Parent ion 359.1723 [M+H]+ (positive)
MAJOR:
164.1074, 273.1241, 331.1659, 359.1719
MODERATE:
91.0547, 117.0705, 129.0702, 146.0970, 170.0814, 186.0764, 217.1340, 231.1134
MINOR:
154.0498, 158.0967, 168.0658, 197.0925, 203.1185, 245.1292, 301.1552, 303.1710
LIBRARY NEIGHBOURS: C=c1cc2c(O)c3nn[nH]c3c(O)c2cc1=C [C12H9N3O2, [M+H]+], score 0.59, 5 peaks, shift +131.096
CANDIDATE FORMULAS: C18H28ClFN2S (+1.3 ppm), C18H22N4O4 (+2.6 ppm), C12H27ClN4O6 (+8.7 ppm); 63 CHNOPSFCl formulas within 10 ppm
FORMULA: C18H22N4O4
FRAGMENTS: 164.1074 C10H14NO+; 129.0702 C10H9+; 91.0547 C7H7+
SMILES: COC1COCC1n1cc(C(=O)N2CC(CO)(c3ccccc3)C2)nn1
INSTRUMENT: Bruker timsTOF Pro 2
COLLISION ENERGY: 20 eV
CCS: 188.6
